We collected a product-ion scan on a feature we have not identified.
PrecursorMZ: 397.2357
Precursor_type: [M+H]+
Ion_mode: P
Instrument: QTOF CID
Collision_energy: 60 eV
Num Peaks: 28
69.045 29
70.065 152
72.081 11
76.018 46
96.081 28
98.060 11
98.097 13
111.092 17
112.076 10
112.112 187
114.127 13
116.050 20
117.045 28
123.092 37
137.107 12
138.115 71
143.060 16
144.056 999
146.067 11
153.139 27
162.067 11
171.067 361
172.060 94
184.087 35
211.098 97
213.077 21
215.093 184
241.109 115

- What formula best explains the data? C21H28N6O2
- Inferred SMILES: CC(C)N1CCCC(N2CCN(C(=O)c3cc(-n4cccn4)ccn3)CC2)C1=O
- What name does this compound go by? 1-(propan-2-yl)-3-{4-[4-(1H-pyrazol-1-yl)pyridine-2-carbonyl]piperazin-1-yl}piperidin-2-one
